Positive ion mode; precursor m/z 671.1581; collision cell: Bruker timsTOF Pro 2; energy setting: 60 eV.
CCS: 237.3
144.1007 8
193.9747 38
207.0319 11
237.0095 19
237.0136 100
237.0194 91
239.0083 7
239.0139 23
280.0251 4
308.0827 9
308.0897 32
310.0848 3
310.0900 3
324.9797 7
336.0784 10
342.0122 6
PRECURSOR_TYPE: [2M+H]+
Monoisotopic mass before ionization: 335.0762
Elemental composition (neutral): C15H17N3O2S2
Which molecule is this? 3-(propan-2-yl)-4-[2-(thiophen-2-yl)-1,3-thiazole-4-carbonyl]piperazin-2-one
Structure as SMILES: CC(C)C1C(=O)NCCN1C(=O)c1csc(-c2cccs2)n1
